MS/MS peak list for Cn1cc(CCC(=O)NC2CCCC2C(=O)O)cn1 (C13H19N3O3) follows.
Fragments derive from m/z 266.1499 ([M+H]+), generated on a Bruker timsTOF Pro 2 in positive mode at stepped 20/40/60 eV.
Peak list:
strong (>30%): 95.058 112.077 137.072 248.140
medium (5-30%): 130.087 155.082 266.151
weak (<5%): 84.081 136.088
CCS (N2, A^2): 158.7
